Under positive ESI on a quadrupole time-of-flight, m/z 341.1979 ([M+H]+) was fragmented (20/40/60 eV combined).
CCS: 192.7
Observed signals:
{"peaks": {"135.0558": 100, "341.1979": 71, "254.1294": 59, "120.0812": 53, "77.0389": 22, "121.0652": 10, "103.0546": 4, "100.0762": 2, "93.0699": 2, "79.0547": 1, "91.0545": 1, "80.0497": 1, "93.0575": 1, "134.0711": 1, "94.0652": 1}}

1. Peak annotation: 254.1294 C15H16N3O+, 135.0558 C7H7N2O+, 120.0812 C8H10N+, 103.0546 C8H7+, 77.0389 C6H5+
2. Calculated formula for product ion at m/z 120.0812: C8H10N+
3. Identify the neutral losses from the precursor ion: C4H9NO (morpholine) to 254.1294
4. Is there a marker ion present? 77.0389 = phenyl
5. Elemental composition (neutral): C19H24N4O2
6. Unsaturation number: 10
7. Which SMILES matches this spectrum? O=C(Nc1ccc(CCN2CCOCC2)cc1)c1cc(C2CC2)[nH]n1
